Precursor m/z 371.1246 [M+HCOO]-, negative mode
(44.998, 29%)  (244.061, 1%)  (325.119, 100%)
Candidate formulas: C18H18N2O4 (-0.8 ppm), C15H22ClF3O2 (+1.1 ppm), C9H20FN6O4P (-1.1 ppm), C14H22F3O3P (+1.6 ppm), C13H19ClN6O2 (+1.8 ppm); 27 CHNOPSFCl formulas within 5 ppm. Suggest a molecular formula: C18H18N2O4. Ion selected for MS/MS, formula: C19H19N2O6-. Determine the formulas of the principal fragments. 325.119 C18H17N2O4-. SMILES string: CC(C)CNC(=O)c1ccc2c(c1)C(=O)N(Cc1ccco1)C2=O. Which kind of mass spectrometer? Orbitrap ID-X. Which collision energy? 15% (normalized).
